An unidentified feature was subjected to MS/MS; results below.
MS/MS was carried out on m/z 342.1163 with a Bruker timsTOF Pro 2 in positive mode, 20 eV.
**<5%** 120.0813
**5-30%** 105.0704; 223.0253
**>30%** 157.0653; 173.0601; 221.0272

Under [M+H]+, neutral M equals 342.1163 - 1.0073 = 341.1090 Da.
Taking C19H19NO3S from the 70 candidates at 10 ppm (+1.3 ppm error, RDBE 11).
Key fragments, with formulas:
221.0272 C11H9O3S+, loss of C8H11N
157.0653 C11H9O+, loss of C8H11NO2S
120.0813 C8H10N+, loss of C11H10O3S
105.0704 C8H9+, loss of C11H11NO3S
Substructure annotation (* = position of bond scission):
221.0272 *S(=O)(=O)c1ccc(OC)c2ccccc12
157.0653 *c1ccc(OC)c2ccccc12
120.0813 *NCCc1ccccc1
105.0704 *CCc1ccccc1
Confirmed: COc1ccc(S(=O)(=O)NCCc2ccccc2)c2ccccc12 (C19H19NO3S).
